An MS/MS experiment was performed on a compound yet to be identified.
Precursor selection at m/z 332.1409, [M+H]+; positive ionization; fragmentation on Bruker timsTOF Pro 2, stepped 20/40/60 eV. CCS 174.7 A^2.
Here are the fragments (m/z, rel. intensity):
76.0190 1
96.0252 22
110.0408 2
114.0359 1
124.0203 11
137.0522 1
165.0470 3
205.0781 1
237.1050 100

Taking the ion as [M+H]+, the neutral mass is 332.1409 - 1.0073 = 331.1336 Da.
Filtering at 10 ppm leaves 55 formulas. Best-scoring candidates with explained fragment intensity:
C17H18FN3O3 +1.2 ppm, 100%
C15H20F3N3S +1.9 ppm, 100%
C14H19F2N3O4 -2.2 ppm, 100%
C17H21N3O2S -5.5 ppm, 100%
NOTE: C17H18FN3O3 and C15H20F3N3S tie on coverage -> reporting C17H18FN3O3 (+1.2 ppm, RDBE 10)
MS2 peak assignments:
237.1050 C12H14FN2O2+, loss of C5H5NO
124.0203 C6H3FNO+, loss of C11H16N2O2
96.0252 C5H3FN+, loss of C12H16N2O3
Fragment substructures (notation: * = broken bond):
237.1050 *CC1CC(OC)CN1C(=O)c1ncccc1F
124.0203 *C(=O)c1ncccc1F
96.0252 *c1ncccc1F
Final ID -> COC1CC(COc2cccnc2)N(C(=O)c2ncccc2F)C1 | C17H18FN3O3
